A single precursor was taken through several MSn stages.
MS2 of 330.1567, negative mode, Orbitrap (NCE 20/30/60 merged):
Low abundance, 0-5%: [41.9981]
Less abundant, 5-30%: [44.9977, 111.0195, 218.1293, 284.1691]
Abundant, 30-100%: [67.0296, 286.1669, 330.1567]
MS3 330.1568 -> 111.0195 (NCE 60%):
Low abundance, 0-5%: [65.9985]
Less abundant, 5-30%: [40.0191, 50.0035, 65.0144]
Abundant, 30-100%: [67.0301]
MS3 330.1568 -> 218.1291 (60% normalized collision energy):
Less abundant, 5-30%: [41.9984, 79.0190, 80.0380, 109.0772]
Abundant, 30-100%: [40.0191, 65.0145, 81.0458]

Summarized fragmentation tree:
C16H20N5O3- -(C12H17N3O)-> C4H3N2O2-
C16H20N5O3- -(C4H4N2O2)-> C12H16N3O-
The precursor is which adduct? [M-H]-
Based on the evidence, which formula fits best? C16H21N5O3
Candidate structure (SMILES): CCCc1cc(C(=O)N2CCC(n3cc(C(=O)O)cn3)CC2)n[nH]1
